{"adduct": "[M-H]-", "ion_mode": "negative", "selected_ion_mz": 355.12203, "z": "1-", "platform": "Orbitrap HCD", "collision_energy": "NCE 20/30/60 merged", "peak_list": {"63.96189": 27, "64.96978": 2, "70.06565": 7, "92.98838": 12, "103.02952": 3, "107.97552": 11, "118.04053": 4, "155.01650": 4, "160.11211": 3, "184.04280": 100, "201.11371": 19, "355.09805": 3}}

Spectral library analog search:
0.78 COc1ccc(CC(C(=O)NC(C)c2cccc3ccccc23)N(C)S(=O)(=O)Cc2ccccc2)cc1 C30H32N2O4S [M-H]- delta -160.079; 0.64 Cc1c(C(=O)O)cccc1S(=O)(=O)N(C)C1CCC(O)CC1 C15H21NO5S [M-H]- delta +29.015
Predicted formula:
C18H20N4O2S
What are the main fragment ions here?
201.11371 C11H13N4-, 184.04280 C8H10NO2S-, 92.98838 CH3NO2S-, 70.06565 C4H8N-, 63.96189 O2S-
Give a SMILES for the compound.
CN(C1CCN(c2ccc(C#N)nc2)C1)S(=O)(=O)Cc1ccccc1
